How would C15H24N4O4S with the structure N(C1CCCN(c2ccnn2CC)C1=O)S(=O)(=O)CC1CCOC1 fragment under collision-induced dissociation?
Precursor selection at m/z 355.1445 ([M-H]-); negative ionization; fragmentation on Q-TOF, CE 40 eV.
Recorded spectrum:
ProductMz | Intensity (%) | label
149.0280 | 100.0 | C5H9O3S-
164.0388 | 92.0 | C5H10NO3S-
327.1502 | 30.6 | C14H23N4O3S-
63.9627 | 20.2 | O2S-
82.0420 | 15.5 | C3H4N3-
79.9816 | 10.0 | H2NO2S-
110.0725 | 5.5 | C5H8N3-
64.9708 | 3.4 | HO2S-
355.1448 | 3.2 | C15H23N4O4S-
91.9814 | 2.9 | CH2NO2S-
134.0265 | 2.3 | C4H8NO2S-
CCS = 181.6
